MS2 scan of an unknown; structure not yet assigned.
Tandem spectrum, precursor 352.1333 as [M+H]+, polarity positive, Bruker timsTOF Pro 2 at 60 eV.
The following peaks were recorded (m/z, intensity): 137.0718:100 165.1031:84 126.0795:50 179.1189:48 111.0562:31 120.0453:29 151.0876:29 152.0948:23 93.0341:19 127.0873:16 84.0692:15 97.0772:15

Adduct [M+H]+ -> M = 352.1333 - 1.0073 = 351.1260 Da
Elemental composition C16H21N3O4S (+2.1 ppm, RDBE 8), picked from 75 formulas within 10 ppm.
Key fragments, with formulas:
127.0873 C6H11N2O+, loss of C10H11NO3S
126.0795 C6H10N2O+, loss of C10H12NO3S
111.0562 C5H7N2O+, loss of C11H15NO3S
97.0772 C5H9N2+, loss of C11H13NO4S
93.0341 C6H5O+, loss of C10H17N3O3S
84.0692 C4H8N2+, loss of C12H14NO4S
Each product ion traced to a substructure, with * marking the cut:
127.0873 *Cc1nnc(C(C)C)o1
126.0795 *Cc1nnc(C(C)C)o1
111.0562 *c1nnc(C(C)C)o1
93.0341 *Oc1ccccc1*
What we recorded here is N-(cyclopropylmethyl)-2-{[5-(propan-2-yl)-1,3,4-oxadiazol-2-yl]methoxy}benzene-1-sulfonamide, with formula C16H21N3O4S and SMILES CC(C)c1nnc(COc2ccccc2S(=O)(=O)NCC2CC2)o1.
